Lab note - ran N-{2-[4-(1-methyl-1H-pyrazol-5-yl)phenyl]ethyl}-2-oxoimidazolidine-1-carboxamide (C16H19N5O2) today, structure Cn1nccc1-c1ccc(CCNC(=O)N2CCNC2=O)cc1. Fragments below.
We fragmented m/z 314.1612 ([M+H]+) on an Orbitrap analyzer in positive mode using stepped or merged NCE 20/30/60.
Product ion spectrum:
- Major, > 30 %: 228.1132 [C13H14N3O+] 314.1616 [C16H20N5O2+]
- Moderate, 5–30 %: 172.0994 [C11H12N2+] 286.1669 [C15H20N5O+] 185.1073 [C12H13N2+] 163.0864 [C9H11N2O+] 124.0866 148.0628 144.0806
- Minor, ≤ 5 %: 157.0759 [C10H9N2+] 158.0962 150.1022 143.0728
